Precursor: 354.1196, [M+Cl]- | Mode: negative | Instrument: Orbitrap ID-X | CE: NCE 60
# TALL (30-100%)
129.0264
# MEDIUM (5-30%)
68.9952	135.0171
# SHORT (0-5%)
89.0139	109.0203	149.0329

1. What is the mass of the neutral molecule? 319.1508
2. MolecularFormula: C14H20F3N3O2
3. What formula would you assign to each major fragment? 135.0171 C4H2F3N2-, 129.0264 C5H3F2N2-, 109.0203 C5H2FN2-, 89.0139 C5HN2-, 68.9952 CF3-
4. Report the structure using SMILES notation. C(=O)(Cn1ccc(C(F)(F)F)n1)NC1CC(C)(C)OC1(C)C
